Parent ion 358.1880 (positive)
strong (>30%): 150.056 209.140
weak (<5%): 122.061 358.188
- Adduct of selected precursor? [M+H]+
- MONOISOTOPIC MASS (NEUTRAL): 357.1801
- Determine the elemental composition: C18H23N5O3
- Peak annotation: 209.140 C10H17N4O+, 150.056 C8H8NO2+, 122.061 C7H8NO+
- In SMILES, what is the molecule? COC1CC(c2nc(C3CC3)n[nH]2)N(C(=O)Cn2ccc(C)cc2=O)C1
- Instrument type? Bruker timsTOF Pro 2
- Energy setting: 20 eV
- Collision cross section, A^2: 182.8
